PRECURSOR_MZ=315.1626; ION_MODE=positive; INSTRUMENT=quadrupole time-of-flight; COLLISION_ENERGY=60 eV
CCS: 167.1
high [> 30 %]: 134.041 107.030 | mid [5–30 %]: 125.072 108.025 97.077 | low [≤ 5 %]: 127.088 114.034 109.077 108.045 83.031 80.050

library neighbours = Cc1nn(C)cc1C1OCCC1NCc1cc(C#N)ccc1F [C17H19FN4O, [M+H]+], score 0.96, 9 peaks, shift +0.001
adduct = [M+H]+
neutral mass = 314.1543
candidate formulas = C17H19FN4O (+3.3 ppm), C10H27N4O3PS (+3.7 ppm), C18H28Cl2 (-4.7 ppm); 34 CHNOPSFCl formulas within 10 ppm
formula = C17H19FN4O
precursor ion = C17H20FN4O+
fragments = 134.041 C8H5FN+; 125.072 C6H9N2O+; 107.030 C7H4F+; 97.077 C5H9N2+
smiles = Cc1nn(C)cc1C1OCCC1NCc1ccc(F)c(C#N)c1
